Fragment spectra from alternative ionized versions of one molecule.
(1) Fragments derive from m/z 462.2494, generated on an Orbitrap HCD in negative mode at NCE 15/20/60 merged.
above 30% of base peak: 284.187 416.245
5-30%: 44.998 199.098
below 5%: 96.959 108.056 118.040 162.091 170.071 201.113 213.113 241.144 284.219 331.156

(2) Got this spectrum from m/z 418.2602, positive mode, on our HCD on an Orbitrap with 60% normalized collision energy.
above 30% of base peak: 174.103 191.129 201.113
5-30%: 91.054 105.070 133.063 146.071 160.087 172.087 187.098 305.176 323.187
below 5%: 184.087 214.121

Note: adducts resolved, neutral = 417.2512 from 462.2494 as [M+HCOO]-, 417.2529 from 418.2602 as [M+H]+.
FORMULA: C25H31N5O
FRAGMENTS: from the [M+HCOO]- precursor, 284.187 C16H22N5-; 199.098 C11H11N4-; 162.091 C10H12NO-; 118.040 C6H4N3-
CLASS: Organoheterocyclic compounds / Piperidines
SMILES: C1CCCC1NC1=Nc2ncccc2NC12CCCN(C(=O)CCc1ccccc1)C2
